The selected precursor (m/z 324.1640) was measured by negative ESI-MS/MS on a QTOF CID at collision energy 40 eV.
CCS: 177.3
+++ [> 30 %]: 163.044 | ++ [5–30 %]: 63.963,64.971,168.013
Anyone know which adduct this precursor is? [M-H]-
Calc. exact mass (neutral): 325.1712
State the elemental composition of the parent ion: C17H26NO3S-
Annotate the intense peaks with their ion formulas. 168.013 C7H6NO2S-, 163.044 C6H11O3S-, 64.971 HO2S-
m/z 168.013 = C7H6NO2S-
Which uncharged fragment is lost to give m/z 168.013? C10H20O
What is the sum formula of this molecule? C17H27NO3S
How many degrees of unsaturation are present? 5
Functional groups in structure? sulfonamide, benzene ring
Predicted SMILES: CC(C)(C)C(NS(=O)(=O)CC1CCOCC1)c1ccccc1
